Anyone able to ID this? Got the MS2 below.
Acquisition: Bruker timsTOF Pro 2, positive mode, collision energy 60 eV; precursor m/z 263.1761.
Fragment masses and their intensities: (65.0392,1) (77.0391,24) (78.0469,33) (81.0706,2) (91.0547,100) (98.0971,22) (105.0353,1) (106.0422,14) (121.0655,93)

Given [M+H]+, one obtains M = 263.1761 - 1.0073 = 262.1688 Da.
At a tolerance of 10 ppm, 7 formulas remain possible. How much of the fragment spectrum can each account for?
C8H22N8S 0.0 ppm, 57%
C15H22N2O2 +2.7 ppm, 100%
C10H23ClN6 +5.9 ppm, 46%
On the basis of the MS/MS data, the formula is C15H22N2O2 (+2.7 ppm; 6 rings and double bonds).
Explaining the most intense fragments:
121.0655 C8H9O+, loss of C7H14N2O
98.0971 C6H12N+, loss of C9H11NO2
91.0547 C7H7+, loss of C8H16N2O2; benzyl/tropylium
78.0469 C6H6+, loss of C9H17N2O2
77.0391 C6H5+, loss of C9H18N2O2; phenyl
Possible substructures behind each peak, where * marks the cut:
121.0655 *Cc1cccc(OC)c1
91.0547 *Cc1cccc(*)c1
78.0469 *c1cccc(*)c1
77.0391 *c1cccc(*)c1
Taken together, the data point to 1-[3-(aminomethyl)piperidin-1-yl]-2-(3-methoxyphenyl)ethan-1-one (C15H22N2O2; COc1cccc(CC(=O)N2CCCC(CN)C2)c1).
